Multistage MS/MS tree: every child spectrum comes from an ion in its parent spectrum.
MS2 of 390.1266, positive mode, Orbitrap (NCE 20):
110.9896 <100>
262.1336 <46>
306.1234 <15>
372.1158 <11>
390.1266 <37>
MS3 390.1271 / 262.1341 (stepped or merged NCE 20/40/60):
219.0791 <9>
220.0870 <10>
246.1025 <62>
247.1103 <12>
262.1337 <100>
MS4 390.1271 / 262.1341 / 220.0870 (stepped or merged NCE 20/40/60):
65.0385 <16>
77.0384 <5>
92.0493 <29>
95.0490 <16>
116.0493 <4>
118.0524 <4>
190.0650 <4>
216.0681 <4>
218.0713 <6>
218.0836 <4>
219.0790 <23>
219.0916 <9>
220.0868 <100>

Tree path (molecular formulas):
C22H20N3O2S+, minus C5H4O2S gives C17H16N3+, minus C3H6 gives C14H10N3+
Adduct: [M+H]+
Formula: C22H19N3O2S
Smiles: CC(C)c1ccc(NC(=O)c2cccs2)c(-c2nc3ccccc3[nH]c2=O)c1
